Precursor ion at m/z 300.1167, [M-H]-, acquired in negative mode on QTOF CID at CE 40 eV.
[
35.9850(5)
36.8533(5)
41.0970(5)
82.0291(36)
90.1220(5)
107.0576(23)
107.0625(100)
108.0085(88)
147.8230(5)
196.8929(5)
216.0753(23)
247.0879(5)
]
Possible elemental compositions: C13H17F2N3O3 (+0.6 ppm), C16H16FN3O2 (+4.4 ppm), C11H16F5N3O (+8.7 ppm), C15H24ClNOS (-9.1 ppm); 33 CHNOPSFCl formulas within 10 ppm. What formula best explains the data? C13H17F2N3O3. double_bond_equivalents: 6. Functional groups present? amide; morpholine; pyrazole. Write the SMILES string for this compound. CC1Cc2c(C(=O)N3CCOC(F)(F)C3)n[nH]c2C(C)O1.
